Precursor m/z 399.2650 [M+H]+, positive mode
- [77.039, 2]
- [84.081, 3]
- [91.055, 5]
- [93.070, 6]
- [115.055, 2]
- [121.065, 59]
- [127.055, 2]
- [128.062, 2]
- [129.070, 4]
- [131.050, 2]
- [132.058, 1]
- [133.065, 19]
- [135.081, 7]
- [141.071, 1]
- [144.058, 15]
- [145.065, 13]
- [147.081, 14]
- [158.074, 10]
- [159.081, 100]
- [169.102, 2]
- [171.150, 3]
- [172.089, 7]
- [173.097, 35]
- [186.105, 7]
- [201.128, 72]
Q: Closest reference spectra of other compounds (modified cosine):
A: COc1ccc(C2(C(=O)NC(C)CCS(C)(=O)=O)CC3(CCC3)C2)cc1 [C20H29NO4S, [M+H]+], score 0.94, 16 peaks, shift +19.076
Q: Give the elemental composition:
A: C24H34N2O3
Q: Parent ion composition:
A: C24H35N2O3+
Q: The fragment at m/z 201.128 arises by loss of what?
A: C10H18N2O2
Q: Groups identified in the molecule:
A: amide; methoxy; benzene ring; piperidine
Q: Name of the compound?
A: N-{1-[2-(4-methoxyphenyl)spiro[3.3]heptane-2-carbonyl]piperidin-3-yl}butanamide
Q: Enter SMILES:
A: CCCC(=O)NC1CCCN(C(=O)C2(c3ccc(OC)cc3)CC3(CCC3)C2)C1
Q: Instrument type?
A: Bruker timsTOF Pro 2
Q: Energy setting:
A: 40 eV
Q: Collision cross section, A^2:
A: 196.7
